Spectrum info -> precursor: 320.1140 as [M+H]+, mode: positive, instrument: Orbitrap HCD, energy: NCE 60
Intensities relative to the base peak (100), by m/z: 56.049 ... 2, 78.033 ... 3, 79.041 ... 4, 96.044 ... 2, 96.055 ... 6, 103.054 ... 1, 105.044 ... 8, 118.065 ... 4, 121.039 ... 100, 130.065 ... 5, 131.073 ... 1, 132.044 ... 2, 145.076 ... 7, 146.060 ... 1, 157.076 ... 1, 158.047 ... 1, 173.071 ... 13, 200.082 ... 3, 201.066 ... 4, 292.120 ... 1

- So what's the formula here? C17H13N5O2
- SMILES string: Cc1c[nH]c(=O)n1-c1ccc(-c2nc(-c3cccnc3)no2)cc1
